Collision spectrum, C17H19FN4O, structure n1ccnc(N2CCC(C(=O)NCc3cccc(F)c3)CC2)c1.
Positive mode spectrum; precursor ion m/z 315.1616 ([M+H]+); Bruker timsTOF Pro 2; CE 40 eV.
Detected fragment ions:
mz,intensity,formula
80.0505,4,
81.0457,27,
82.0660,44,C5H8N+
96.0565,7,
106.0661,5,
108.0563,100,
109.0455,50,C7H6F+
119.0612,5,
133.0744,8,
134.0722,30,
135.0923,4,
145.0768,14,
160.0875,6,C9H10N3+
162.1031,93,C9H12N3+
172.0876,8,
190.0985,28,C10H12N3O+
218.0985,7,C13H13FNO+
315.1625,10,C17H20FN4O+
